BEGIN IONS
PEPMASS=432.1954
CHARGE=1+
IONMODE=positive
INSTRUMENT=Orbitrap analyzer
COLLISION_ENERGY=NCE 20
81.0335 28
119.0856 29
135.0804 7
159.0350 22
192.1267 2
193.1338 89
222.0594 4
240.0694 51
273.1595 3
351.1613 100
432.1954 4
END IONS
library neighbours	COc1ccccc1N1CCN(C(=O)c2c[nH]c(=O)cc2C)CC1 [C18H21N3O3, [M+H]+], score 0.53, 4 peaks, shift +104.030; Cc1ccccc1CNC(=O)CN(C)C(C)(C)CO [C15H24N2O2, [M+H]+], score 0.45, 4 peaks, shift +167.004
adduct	[M+H]+
formula	C22H29N3O4S
class	Organic oxygen compounds > Organooxygen compounds > Ethers
smiles	c1cc(CN2CCCCC2)cc(OCC=CCNC(=O)C[S+]([O-])Cc2ccco2)n1
name	lafutidine
